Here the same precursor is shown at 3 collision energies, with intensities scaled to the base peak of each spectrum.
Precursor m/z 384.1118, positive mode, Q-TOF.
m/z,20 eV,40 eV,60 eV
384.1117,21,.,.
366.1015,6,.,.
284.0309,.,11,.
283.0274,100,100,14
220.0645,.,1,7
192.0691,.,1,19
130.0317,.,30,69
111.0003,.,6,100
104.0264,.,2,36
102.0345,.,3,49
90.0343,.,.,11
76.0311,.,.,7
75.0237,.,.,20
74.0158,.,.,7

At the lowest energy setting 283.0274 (C15H8ClN2O2+) is the base peak; at the highest, 111.0003 (C6H4Cl+) is.
Adduct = [M+H]+
Fragments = 283.0274 C15H8ClN2O2+, 192.0691 C13H8N2+, 111.0003 C6H4Cl+, 102.0345 C7H4N+, 90.0343 C6H4N+, 75.0237 C6H3+
Formula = C20H18ClN3O3
Name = 1-{2-[3-(3-chlorophenyl)-1,2,4-oxadiazol-5-yl]benzoyl}-3-methylpyrrolidin-3-ol
Smiles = CC1(O)CCN(C(=O)c2ccccc2-c2nc(-c3cccc(Cl)c3)no2)C1
